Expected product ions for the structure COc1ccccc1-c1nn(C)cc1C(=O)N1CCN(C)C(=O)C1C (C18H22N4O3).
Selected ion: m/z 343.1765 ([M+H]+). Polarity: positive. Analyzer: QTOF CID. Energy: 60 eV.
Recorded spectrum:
91.0546 3 C7H7+
101.0389 2
115.0551 4
116.0510 2
117.0574 6
118.0653 5
127.0868 3 C6H11N2O+
130.0654 3
143.0609 4 C9H7N2+
144.0662 5
146.0603 6
160.0769 2
171.0556 6 C10H7N2O+
172.0638 14 C10H8N2O+
187.0878 3 C11H11N2O+
199.0509 7 C11H7N2O2+
200.0587 100 C11H8N2O2+
215.0821 6 C12H11N2O2+
CCS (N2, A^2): 182.0
